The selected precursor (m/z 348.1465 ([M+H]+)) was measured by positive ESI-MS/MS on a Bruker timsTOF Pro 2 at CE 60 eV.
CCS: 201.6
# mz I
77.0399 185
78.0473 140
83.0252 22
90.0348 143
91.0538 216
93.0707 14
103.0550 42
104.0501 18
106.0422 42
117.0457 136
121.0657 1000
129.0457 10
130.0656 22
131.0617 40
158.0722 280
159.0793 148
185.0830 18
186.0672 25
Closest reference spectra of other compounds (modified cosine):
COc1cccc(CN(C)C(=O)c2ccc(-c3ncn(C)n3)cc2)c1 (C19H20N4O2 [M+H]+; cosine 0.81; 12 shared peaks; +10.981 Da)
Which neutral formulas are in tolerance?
C19H17N5O2 (+2.9 ppm), C15H22FNO7 (+3.4 ppm), C12H24ClF2N3O4 (-9.0 ppm), C11H24F3N5S2 (-9.5 ppm); 63 CHNOPSFCl formulas within 10 ppm
Elemental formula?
C19H17N5O2
Annotated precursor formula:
C19H18N5O2+
Which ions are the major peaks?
158.0722 C9H8N3+; 131.0617 C8H7N2+; 121.0657 C8H9O+; 117.0457 C7H5N2+; 103.0550 C8H7+; 91.0538 C7H7+; 78.0473 C6H6+; 77.0399 C6H5+
Which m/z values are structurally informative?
121.0657 = methoxybenzyl, 91.0538 = benzyl/tropylium, 77.0399 = phenyl
What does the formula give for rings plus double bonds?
14
Substructure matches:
methoxy, benzene ring
Proposed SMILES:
COc1ccc(Cc2noc(-c3ccc(-c4nnc(C)[nH]4)cc3)n2)cc1
Molecule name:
3-[(4-methoxyphenyl)methyl]-5-[4-(5-methyl-4H-1,2,4-triazol-3-yl)phenyl]-1,2,4-oxadiazole
